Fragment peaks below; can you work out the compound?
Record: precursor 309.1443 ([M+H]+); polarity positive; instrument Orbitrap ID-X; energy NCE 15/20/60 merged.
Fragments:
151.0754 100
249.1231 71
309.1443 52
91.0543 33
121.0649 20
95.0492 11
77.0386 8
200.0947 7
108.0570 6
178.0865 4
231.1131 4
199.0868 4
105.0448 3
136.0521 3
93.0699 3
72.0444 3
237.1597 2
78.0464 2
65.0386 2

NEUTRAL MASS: 308.1372
NEUTRAL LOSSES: C2H4O2 (acetic acid) to 249.1231
DIAGNOSTIC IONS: 91.0543 = benzyl/tropylium, 77.0386 = phenyl
FORMULA: C15H20N2O5
SMILES: COc1cc(CN2CCNC(=O)C2CC(=O)O)cc(OC)c1
